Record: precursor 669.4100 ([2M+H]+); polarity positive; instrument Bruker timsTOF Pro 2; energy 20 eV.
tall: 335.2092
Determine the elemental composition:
C17H26N4O3
